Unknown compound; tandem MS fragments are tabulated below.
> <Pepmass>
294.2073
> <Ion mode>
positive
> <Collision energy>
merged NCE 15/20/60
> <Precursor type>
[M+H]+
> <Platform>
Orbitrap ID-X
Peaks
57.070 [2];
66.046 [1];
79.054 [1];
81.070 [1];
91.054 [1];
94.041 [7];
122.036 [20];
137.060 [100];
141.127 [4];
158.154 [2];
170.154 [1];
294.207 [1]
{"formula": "C17H27NO3", "class": "Methoxyphenols", "smiles": "CCCCCCCCC(=O)NCc1ccc(O)c(OC)c1", "name": "Nonivamide"}
